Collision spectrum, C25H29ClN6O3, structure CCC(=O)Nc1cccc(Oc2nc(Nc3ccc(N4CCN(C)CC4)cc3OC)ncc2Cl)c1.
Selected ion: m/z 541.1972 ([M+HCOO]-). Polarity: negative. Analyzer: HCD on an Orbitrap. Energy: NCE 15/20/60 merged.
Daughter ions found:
Mass	Relative intensity
495.190	100
164.072	33
108.045	29
316.096	8
134.025	4
133.041	3
189.067	3
333.099	3
178.087	3
122.061	2
230.117	2
